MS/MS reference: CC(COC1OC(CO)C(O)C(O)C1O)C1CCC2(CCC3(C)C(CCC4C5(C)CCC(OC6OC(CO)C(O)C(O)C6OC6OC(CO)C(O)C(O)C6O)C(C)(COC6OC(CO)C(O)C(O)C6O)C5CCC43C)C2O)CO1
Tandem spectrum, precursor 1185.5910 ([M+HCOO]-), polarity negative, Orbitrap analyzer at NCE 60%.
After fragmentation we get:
Big peaks, over 30%: m/z 71.0132 73.0289 83.0132 85.0288 101.0237 113.0236
